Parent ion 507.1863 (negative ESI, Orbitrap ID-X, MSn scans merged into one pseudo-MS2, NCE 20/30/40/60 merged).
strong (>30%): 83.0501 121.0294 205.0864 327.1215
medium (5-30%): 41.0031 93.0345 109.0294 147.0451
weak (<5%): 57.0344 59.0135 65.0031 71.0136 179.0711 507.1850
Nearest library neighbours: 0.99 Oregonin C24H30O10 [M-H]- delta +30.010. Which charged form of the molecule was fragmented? [M-H]-. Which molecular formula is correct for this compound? C25H32O11. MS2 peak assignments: 205.0864 C12H13O3-; 121.0294 C7H5O2-; 83.0501 C5H7O-. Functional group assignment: ketone, phenol, alcohol, glycoside, benzene ring. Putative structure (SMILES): OC1C(OC(CCc2ccc(O)c(O)c2)CC(=O)CCc2ccc(O)c(O)c2)OC(CO)C(O)C1O. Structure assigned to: Hirsutanonol5-O-glucoside. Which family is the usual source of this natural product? Betulaceae.
